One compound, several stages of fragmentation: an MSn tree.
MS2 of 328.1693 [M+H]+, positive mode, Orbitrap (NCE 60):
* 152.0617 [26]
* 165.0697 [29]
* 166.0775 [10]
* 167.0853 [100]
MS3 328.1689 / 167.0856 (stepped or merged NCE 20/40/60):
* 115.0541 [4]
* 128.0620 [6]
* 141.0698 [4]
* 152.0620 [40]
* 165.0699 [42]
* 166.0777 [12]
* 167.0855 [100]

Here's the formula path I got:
C23H22NO+, minus C10H11NO gives C13H11+
Q: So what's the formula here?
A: C23H21NO
Q: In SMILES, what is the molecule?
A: C1(C(=O)NC(c2ccccc2)c2ccccc2)CC1c1ccccc1
Q: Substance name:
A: N-benzhydryl-2-phenylcyclopropane-1-carboxamide
